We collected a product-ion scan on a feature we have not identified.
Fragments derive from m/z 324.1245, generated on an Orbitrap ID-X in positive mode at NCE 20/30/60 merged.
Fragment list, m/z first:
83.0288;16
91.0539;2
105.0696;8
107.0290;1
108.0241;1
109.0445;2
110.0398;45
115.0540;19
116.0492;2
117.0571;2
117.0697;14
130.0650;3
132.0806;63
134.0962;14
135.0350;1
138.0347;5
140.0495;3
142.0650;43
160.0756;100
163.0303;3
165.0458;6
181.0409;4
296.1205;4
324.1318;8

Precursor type [M+H]+; M(neutral) = 324.1245 - 1.0073 = 323.1172 Da.
23 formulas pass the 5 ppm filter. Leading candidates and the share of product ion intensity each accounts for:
C16H18FNO5 +1.0 ppm, 95%
C17H14FN5O -3.1 ppm, 98%
C10H19FN5O4P +4.2 ppm, 97%
Final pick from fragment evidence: C17H14FN5O, at -3.1 ppm, RDBE 13.
The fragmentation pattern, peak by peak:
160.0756 C10H10NO+, loss of C7H5FN4
142.0650 C10H8N+, loss of C7H7FN4O
134.0962 C9H12N+, loss of C8H3FN4O
132.0806 C9H10N+, loss of C8H5FN4O
117.0697 C9H9+, loss of C8H6FN5O
115.0540 C9H7+, loss of C8H8FN5O
105.0696 C8H9+, loss of C9H6FN5O
Pieces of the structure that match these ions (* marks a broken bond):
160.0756 *C(=O)N1CCc2ccccc2C1
134.0962 *N1CCc2ccccc2C1
132.0806 *N1CCc2ccccc2C1
117.0697 *CCc1ccccc1C*
These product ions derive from O=C(c1nnn(-c2ccc(F)cc2)n1)N1CCc2ccccc2C1, molecular formula C17H14FN5O.
